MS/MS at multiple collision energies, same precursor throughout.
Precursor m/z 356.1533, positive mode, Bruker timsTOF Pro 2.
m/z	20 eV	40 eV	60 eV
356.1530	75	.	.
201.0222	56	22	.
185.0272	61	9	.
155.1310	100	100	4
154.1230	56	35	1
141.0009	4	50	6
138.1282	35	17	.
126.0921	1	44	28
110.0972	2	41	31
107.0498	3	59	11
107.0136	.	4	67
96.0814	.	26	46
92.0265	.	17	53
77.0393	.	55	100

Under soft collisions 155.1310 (C9H17NO+) leads; under hard collisions 77.0393 (C6H5+) leads.
- Precursor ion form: [M+H]+
- Annotated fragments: 201.0222 C8H9O4S+; 185.0272 C8H9O3S+; 155.1310 C9H17NO+; 154.1230 C9H16NO+; 141.0009 C6H5O2S+; 138.1282 C9H16N+; 126.0921 C7H12NO+; 110.0972 C7H12N+
- Formula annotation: C17H25NO5S
- Proposed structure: COc1cccc(OC)c1S(=O)(=O)N1CC(C)(C)OC2CCCC21
